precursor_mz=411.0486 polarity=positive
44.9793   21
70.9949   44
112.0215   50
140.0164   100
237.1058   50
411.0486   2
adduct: [M+H]+
formula: C16H19BrN4O2S
fragments: 237.1058 C12H17N2OS+; 140.0164 C6H6NOS+; 112.0215 C5H6NS+
smiles: Cc1nc(C)c(C(=O)N2CCCC(COc3ncc(Br)cn3)C2)s1
instrument: Orbitrap ID-X, MSn scans merged into one pseudo-MS2
collision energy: stepped or merged NCE 15/20/40/60
